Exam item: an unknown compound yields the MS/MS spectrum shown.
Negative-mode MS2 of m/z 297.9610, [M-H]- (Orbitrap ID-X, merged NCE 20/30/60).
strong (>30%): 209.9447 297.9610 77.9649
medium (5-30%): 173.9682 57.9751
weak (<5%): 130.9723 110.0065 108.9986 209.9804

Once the [M-H]- adduct is accounted for, M = 297.9610 + 1.0073 = 298.9683 Da.
Taking C8H10ClNO5S2 from the 20 candidates at 5 ppm (-2.1 ppm error, RDBE 4).
With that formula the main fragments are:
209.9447 C5H5ClNO2S2-, loss of C3H4O3
173.9682 C5H4NO2S2-, loss of C3H5ClO3
130.9723 C5H4ClS-, loss of C3H5NO5S
77.9649 NO2S-, loss of C8H9ClO3S
57.9751 CNS-, loss of C7H9ClO5S
Cleaved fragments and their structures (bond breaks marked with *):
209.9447 *NS(=O)(=O)c1cc(C)c(Cl)s1
173.9682 *NS(=O)(=O)c1cc(C)c(*)s1
130.9723 *c1cc(C)c(Cl)s1
77.9649 *NS(*)(=O)=O
Identified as Cc1cc(S(=O)(=O)NCC(O)C(=O)O)sc1Cl (molecular formula C8H10ClNO5S2).
Other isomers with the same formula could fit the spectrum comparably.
